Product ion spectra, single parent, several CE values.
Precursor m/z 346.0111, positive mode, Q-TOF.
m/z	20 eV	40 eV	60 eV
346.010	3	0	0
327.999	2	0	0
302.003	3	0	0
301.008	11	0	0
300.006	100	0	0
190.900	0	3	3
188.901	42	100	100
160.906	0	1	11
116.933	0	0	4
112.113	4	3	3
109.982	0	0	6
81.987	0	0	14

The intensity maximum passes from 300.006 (C12H15BrNOS+) at low energy to 188.901 (C5H2BrOS+) at high energy.
1. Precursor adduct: [M+H]+
2. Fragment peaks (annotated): 300.006 C12H15BrNOS+; 188.901 C5H2BrOS+; 160.906 C4H2BrS+; 81.987 C4H2S+
3. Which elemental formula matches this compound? C13H16BrNO3S
4. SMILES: CC1CCC(NC(=O)c2sccc2Br)(C(=O)O)CC1
5. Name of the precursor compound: 1-(3-bromothiophene-2-amido)-4-methylcyclohexane-1-carboxylic acid
